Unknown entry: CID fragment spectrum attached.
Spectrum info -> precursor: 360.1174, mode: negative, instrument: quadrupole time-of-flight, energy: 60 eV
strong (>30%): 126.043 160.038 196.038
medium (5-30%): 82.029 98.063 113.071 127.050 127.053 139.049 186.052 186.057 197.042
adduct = [M+HCOO]-
neutral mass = 315.1195
precursor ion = C15H17F3N3O4-
fragments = 196.038 C10H5F3N-, 186.057 C11H8NO2-, 160.038 C7H5F3N-, 126.043 C5H6N2O2-, 113.071 C5H9N2O-, 98.063 C5H8NO-, 82.029 C4H4NO-
formula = C14H16F3N3O2
rdbe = 7
groups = lactam, urea, benzene ring, trifluoromethyl
smiles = CCNC(=O)NC1CCN(c2ccc(C(F)(F)F)cc2)C1=O
